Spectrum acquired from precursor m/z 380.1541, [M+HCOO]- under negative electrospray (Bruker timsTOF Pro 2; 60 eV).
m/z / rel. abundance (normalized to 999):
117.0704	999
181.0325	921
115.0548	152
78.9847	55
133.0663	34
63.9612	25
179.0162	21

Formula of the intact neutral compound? C18H25NO3S. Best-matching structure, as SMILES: CC1CCCC(C)C1NC(=O)C1CCS(=O)(=O)c2ccccc21.
